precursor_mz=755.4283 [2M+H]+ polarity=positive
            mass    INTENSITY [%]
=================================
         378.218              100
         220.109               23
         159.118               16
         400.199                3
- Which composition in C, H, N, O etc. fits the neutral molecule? C23H27N3O2
- Annotate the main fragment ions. 378.218 C23H28N3O2+, 220.109 C11H14N3O2+, 159.118 C12H15+
- Give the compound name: N-(2,2-dimethyl-1,2,3,4-tetrahydronaphthalen-1-yl)-6-(pyrrolidine-1-carbonyl)pyridine-2-carboxamide
- Annotated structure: CC1(C)CCc2ccccc2C1NC(=O)c1cccc(C(=O)N2CCCC2)n1
- MS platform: Bruker timsTOF Pro 2
- Collision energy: 20 eV
- CCS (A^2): 266.9
